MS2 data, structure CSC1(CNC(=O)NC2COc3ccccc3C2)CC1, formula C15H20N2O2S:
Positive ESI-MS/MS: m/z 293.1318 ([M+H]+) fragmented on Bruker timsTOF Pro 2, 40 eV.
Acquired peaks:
m/z 67.055 <0.09> 70.066 <0.09> 73.011 <0.33> 77.039 <0.04> 79.055 <0.07> 99.026 <0.06> 101.042 <0.87> 103.045 <0.05> 103.055 <0.04> 105.070 <0.82> 107.050 <0.06> 115.054 <0.02> 118.069 <0.11> 133.065 <1.00> 150.092 <0.07>.
CCS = 169.4
